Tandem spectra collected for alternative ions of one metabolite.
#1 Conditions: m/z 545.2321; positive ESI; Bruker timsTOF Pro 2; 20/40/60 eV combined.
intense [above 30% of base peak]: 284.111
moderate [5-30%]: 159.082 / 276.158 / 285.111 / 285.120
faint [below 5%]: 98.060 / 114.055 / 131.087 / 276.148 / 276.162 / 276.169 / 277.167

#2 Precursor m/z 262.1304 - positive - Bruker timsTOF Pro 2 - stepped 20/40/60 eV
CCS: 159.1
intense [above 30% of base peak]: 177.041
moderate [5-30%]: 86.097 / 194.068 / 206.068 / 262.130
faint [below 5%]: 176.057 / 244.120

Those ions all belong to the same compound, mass 261.1214 from 545.2321 as [2M+Na]+; 261.1231 from 262.1304 as [M+H]+.
Question: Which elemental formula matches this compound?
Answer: C12H15N5O2
Question: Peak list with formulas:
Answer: from the [M+H]+ precursor, 206.068 C8H8N5O2+, 194.068 C7H8N5O2+, 177.041 C7H5N4O2+, 86.097 C5H12N+
Question: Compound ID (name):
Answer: N-[(1S)-2,2-dimethylcyclopropyl]-6-methyl-7-oxo-1H,6H,7H-pyrazolo[4,3-d]pyrimidine-3-carboxamide
Question: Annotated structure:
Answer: Cn1cnc2c(C(=O)NC3CC3(C)C)n[nH]c2c1=O
